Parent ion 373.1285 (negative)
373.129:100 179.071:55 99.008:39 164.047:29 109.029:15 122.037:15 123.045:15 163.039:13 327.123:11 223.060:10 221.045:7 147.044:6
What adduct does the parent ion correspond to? [M-H]-
Formula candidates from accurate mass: C13H25ClF2N4O2S (+0.8 ppm), C20H22O7 (-2.1 ppm), C15H24FN4O2PS (+4.3 ppm), C11H16F2N10O3 (-4.6 ppm), C15H26Cl2F2N2O2 (+4.9 ppm); 55 CHNOPSFCl formulas within 5 ppm
Provide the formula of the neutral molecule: C20H22O7
What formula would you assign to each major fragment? 179.071 C10H11O3-; 164.047 C9H8O3-; 122.037 C7H6O2-; 109.029 C6H5O2-; 99.008 C4H3O3-
Biosynthetic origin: Shikimates and Phenylpropanoids > Lignans
Annotation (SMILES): COc1cc(CC2COC(=O)C2(O)Cc2ccc(O)c(OC)c2)ccc1O
Which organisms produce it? Wikstroemia indica, Trachelospermum axillare, among others
Which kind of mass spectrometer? Orbitrap ID-X
Collision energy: stepped or merged NCE 20/30/60
